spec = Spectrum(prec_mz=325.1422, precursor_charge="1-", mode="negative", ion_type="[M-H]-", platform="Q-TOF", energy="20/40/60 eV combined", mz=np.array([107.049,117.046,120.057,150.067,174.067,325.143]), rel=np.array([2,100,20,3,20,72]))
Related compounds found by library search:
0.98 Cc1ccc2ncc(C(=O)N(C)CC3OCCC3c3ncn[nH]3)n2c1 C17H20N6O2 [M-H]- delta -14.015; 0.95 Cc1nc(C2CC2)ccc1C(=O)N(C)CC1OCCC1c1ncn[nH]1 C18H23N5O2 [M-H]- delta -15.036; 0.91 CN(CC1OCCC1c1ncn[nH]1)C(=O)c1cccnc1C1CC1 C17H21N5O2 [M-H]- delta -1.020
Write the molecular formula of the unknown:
C16H18N6O2
Fragment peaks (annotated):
174.067 C9H8N3O-; 120.057 C6H6N3-; 117.046 C7H5N2-
Translate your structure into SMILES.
CN(CC1OCCC1c1ncn[nH]1)C(=O)c1cnc2ccccn12
